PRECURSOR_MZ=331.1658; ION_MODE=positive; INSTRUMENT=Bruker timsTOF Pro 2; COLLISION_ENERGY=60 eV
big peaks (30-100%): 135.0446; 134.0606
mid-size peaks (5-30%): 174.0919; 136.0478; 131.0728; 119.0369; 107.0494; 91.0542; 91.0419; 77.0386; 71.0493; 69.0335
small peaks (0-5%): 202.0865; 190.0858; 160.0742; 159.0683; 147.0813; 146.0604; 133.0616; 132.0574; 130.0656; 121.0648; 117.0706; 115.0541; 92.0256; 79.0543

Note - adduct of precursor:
[M+H]+
Best-fit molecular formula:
C18H22N2O4
Propose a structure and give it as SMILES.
COc1ccc(-c2nc(CCNC(=O)CC3CCCO3)co2)cc1
